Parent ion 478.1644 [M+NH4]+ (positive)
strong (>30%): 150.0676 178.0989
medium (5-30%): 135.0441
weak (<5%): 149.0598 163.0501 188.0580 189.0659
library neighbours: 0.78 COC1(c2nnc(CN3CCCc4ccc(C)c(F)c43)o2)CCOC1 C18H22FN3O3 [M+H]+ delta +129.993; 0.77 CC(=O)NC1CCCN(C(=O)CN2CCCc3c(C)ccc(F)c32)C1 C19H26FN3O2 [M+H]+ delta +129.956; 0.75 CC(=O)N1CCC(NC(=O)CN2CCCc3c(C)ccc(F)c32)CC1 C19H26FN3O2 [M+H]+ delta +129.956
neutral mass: 460.1304
formula: C22H24N2O7S
class: Isoindolines
groups: amide; imide; sulfone; methoxy; benzene ring
name: Apremilast
smiles: CCOc1cc(C(CS(C)(=O)=O)N2C(=O)c3cccc(NC(C)=O)c3C2=O)ccc1OC
instrument: Orbitrap ID-X
collision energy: NCE 60%
